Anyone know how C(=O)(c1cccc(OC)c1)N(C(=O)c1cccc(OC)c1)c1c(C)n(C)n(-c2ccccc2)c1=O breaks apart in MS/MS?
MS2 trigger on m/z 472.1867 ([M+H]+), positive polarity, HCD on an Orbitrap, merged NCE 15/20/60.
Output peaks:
320.1391	100	C19H18N3O2+
135.0436	61	C8H7O2+
125.0592	13
472.1861	8	C27H26N3O5+
159.0548	5
95.0487	4	C6H7O+
160.0755	3
107.0487	3	C7H7O+
159.0913	2	C10H11N2+
77.0382	2	C6H5+
